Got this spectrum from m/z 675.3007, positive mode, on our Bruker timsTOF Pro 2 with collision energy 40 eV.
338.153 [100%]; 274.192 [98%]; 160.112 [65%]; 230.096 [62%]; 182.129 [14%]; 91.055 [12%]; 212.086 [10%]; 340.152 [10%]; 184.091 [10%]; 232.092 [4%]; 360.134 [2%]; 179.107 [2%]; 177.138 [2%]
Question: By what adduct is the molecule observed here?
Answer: [2M+H]+
Question: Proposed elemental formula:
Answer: C16H23N3O3S
Question: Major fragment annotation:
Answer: 338.153 C16H24N3O3S+; 230.096 C9H16N3O2S+; 212.086 C9H14N3OS+; 182.129 C9H16N3O+; 91.055 C7H7+
Question: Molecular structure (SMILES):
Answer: O=C(C1CCCN1S(=O)(=O)Cc1ccccc1)N1CCNCC1
